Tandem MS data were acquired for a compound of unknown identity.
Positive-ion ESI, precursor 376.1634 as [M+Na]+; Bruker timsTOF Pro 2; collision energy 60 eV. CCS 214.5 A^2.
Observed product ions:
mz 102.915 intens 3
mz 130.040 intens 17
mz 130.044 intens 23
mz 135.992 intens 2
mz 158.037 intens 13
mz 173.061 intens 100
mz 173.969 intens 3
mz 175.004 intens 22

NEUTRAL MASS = 353.1739
FORMULA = C20H23N3O3
RDBE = 11
SMILES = CCc1ccc2occ(C(=O)N3CCCCC3c3noc(CC)n3)c2c1
